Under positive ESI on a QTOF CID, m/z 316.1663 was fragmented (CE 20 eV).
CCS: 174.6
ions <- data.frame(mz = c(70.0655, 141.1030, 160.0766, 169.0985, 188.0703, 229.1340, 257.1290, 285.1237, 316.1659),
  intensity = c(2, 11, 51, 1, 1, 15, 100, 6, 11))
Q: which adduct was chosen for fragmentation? [M+H]+. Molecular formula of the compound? C17H21N3O3. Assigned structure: CNC(=O)C1CCCN1C(=O)Cn1ccc2cc(OC)ccc21.
